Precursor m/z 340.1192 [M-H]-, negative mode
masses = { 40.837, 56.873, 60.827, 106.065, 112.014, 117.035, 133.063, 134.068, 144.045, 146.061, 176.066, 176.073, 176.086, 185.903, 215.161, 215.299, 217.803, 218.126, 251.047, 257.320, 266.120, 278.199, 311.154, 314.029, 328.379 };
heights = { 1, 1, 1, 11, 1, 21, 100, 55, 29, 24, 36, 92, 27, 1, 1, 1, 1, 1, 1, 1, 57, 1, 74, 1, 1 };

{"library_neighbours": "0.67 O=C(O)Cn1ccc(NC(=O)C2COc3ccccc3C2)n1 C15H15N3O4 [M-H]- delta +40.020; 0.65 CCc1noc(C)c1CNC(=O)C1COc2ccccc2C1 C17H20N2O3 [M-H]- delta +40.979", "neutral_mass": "341.1263", "formula": "C19H19NO5", "fragments": "266.120 C17H16NO2-, 176.073 C10H10NO2-, 144.045 C9H6NO-", "smiles": "COc1ccc(CNC(=O)C2COc3ccccc3C2)cc1C(=O)O", "instrument": "Bruker timsTOF Pro 2", "collision_energy": "20/40/60 eV combined", "ccs": "192.0"}
